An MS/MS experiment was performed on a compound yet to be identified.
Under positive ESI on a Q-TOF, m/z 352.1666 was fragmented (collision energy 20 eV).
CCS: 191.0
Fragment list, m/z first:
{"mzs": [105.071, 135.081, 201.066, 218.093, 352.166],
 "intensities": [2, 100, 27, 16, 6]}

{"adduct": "[M+H]+", "neutral_mass": "351.1583", "fragments": "218.093 C11H12N3O2+, 201.066 C11H9N2O2+, 135.081 C9H11O+", "formula": "C20H21N3O3", "rdbe": "12", "groups": "amide; methoxy; benzene ring; pyrimidine", "smiles": "COc1ccc(C(C)NC(=O)CCc2nc3ccccc3c(=O)[nH]2)cc1"}
